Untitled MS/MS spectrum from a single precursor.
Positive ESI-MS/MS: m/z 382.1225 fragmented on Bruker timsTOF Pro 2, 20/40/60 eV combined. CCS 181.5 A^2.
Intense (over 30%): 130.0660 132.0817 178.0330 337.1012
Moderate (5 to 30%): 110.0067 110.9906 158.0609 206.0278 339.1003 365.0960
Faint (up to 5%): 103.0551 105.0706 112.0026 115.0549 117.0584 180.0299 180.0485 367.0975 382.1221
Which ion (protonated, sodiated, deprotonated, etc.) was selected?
[M+H]+
Monoisotopic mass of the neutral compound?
381.1147
Interpreted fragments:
337.1012 C19H17N2O2S+; 178.0330 C9H8NOS+; 132.0817 C9H10N+
Looking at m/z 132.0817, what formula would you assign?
C9H10N+
So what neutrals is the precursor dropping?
CH3NO (formamide (or NH3 + CO)) to 337.1012
Give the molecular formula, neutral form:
C20H19N3O3S
Structural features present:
amide, benzene ring, thiophene
Which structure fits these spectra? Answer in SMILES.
Cc1oc(-c2cccs2)nc1CC(=O)N1Cc2ccccc2CC1C(N)=O
